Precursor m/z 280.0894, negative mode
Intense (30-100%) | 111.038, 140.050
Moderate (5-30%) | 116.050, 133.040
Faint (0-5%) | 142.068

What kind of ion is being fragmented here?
[M-H]-
Formulas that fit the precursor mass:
C16H12FN3O (+0.8 ppm), C14H17FNO2P (-5.0 ppm), C15H17ClFNO (-5.7 ppm); 25 CHNOPSFCl formulas within 10 ppm
What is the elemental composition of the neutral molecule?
C16H12FN3O
Annotate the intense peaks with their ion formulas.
140.050 C10H6N-; 133.040 C7H5N2O-; 116.050 C8H6N-; 111.038 C5H4FN2-
Annotation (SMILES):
N#Cc1ccc(C2(C(=O)Nc3ccncc3F)CC2)cc1
MS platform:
Bruker timsTOF Pro 2
Energy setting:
60 eV
CCS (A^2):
164.4
